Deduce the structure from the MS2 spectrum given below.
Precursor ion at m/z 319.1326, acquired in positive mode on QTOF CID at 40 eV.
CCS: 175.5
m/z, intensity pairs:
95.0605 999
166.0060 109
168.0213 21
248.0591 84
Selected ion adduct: [M+H]+. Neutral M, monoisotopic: 318.1247. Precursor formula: C16H20ClN4O+. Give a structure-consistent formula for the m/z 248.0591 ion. C12H11ClN3O+. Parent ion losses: C4H9N (pyrrolidine) to 248.0591. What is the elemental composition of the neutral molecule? C16H19ClN4O. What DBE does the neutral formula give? 9. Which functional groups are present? amide; aniline nitrogen; benzene ring; pyrrolidine; imidazole; aryl chloride. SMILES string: Cn1ccnc1CNc1ccc(Cl)cc1C(=O)N1CCCC1.
